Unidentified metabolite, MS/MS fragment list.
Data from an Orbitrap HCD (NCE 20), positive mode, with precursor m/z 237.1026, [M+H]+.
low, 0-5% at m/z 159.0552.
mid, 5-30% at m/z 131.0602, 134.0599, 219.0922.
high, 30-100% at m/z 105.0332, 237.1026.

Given [M+H]+, one obtains M = 237.1026 - 1.0073 = 236.0953 Da.
There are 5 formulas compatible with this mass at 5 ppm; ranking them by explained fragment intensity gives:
C15H12N2O +1.5 ppm, 100%
C12H13FN2O2 -3.3 ppm, 100%
C7H14ClFN6 +0.3 ppm, 28%
C7H13F5N2O +2.2 ppm, 6%
C7H16N4O3S +4.3 ppm, 4%
Fragment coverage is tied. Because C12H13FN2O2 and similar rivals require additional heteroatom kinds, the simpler C15H12N2O is chosen (+1.5 ppm; RDBE 11).
MS2 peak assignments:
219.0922 C15H11N2+, loss of water (H2O)
159.0552 C9H7N2O+, loss of benzene (C6H6)
131.0602 C8H7N2+, loss of C7H6O
105.0332 C7H5O+, loss of C8H8N2; benzoyl
Possible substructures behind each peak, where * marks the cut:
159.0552 *C(=O)Nc1ccc2[nH]ccc2c1
131.0602 *Nc1ccc2[nH]ccc2c1
105.0332 *C(=O)c1ccccc1
Assign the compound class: Indoles and derivatives / Indoles
The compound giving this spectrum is N-(1H-indol-5-yl)benzamide, C15H12N2O, SMILES O=C(Nc1ccc2[nH]ccc2c1)c1ccccc1.
